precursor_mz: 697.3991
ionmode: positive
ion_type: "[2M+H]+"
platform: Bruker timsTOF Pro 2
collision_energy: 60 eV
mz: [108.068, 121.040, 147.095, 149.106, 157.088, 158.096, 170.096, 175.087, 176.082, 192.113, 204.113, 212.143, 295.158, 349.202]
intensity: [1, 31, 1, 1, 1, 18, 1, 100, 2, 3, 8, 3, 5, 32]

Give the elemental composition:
C21H24N4O
Note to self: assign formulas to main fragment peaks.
349.202 C21H25N4O+, 175.087 C10H11N2O+, 121.040 C6H5N2O+
Write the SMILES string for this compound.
Cc1ccc2[nH]cc(CCNC(=O)c3ccc(NCC4CC4)nc3)c2c1
